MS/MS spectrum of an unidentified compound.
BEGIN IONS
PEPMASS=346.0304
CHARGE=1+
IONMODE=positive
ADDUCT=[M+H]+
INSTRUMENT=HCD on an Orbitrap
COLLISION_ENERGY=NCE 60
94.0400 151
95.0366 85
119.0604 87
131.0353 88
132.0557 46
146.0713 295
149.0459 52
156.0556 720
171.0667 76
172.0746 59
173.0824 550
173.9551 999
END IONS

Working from [M+H]+: M = 346.0304 - 1.0073 = 345.0231 Da.
Elemental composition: C14H12BrN5O, +1.7 ppm, RDBE 11.
Product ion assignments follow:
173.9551 C5H5BrNO+, loss of C9H8N4
173.0824 C9H9N4+, loss of C5H4BrNO
156.0556 C9H6N3+, loss of C5H7BrN2O
146.0713 C8H8N3+, loss of C6H5BrN2O
131.0353 C6H3N4+, loss of C8H10BrNO
119.0604 C7H7N2+, loss of C7H6BrN3O
94.0400 C4H4N3+, loss of C10H9BrN2O
Fragments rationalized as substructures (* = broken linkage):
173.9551 *Oc1ccncc1Br
173.0824 *C1CCN(c2nccnc2C#N)C1
146.0713 *c1nccnc1N1CCC(*)C1
Output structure N#Cc1nccnc1N1CCC(Oc2ccncc2Br)C1, formula C14H12BrN5O.
